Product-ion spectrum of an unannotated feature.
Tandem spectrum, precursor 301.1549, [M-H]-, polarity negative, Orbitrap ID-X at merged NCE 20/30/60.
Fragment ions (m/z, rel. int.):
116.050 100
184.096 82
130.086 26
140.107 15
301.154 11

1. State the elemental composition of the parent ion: C17H21N2O3-
2. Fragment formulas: 184.096 C9H14NO3-, 140.107 C8H14NO-, 130.086 C6H12NO2-, 116.050 C8H6N-
3. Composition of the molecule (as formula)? C17H22N2O3
4. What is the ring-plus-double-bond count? 8
5. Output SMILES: CC(C)CC(NC(=O)CCn1ccc2ccccc21)C(=O)O
